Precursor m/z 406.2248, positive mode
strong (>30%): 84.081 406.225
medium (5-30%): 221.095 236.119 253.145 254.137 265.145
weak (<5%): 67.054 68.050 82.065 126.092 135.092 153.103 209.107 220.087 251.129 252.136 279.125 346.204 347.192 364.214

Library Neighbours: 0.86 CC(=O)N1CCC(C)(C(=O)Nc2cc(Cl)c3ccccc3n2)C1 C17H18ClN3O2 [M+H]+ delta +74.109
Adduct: [M+H]+
Formula: C23H27N5O2
Neutral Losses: C2H2O (ketene) to 364.214
Smiles: CC(=O)N1CCC(C)(C(=O)Nc2ncnc3c2c(C)c(C)n3-c2cccc(C)c2)C1
Name: 1-acetyl-N-[5,6-dimethyl-7-(3-methylphenyl)-7H-pyrrolo[2,3-d]pyrimidin-4-yl]-3-methylpyrrolidine-3-carboxamide
Instrument: Bruker timsTOF Pro 2
Collision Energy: 20/40/60 eV combined
Ccs: 202.5
